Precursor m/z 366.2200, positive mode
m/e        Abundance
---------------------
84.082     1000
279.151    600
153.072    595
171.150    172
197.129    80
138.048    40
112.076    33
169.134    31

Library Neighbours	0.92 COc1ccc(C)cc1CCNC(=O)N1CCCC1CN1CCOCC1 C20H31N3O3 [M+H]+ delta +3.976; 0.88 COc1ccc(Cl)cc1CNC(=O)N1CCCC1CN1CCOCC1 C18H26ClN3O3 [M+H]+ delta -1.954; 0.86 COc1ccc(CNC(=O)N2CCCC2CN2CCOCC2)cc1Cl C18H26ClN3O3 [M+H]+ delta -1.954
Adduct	[M+H]+
Candidate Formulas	C17H33FNO4P (-1.1 ppm), C19H28FN3O3 (+3.4 ppm), C14H29ClFN7O (+5.8 ppm), C18H36ClNO2S (-7.7 ppm), C16H30ClF2N5 (-8.4 ppm); 35 CHNOPSFCl formulas within 10 ppm
Formula	C19H28FN3O3
Fragments	279.151 C15H20FN2O2+; 153.072 C9H10FO+; 84.082 C5H10N+
Neutral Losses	C4H9NO (morpholine) to 279.151
Groups	methoxy, tertiary amine, urea, benzene ring, morpholine, pyrrolidine, aryl fluoride
Smiles	COc1ccc(CCNC(=O)N2CCCC2CN2CCOCC2)cc1F
Instrument	Bruker timsTOF Pro 2
Collision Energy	40 eV
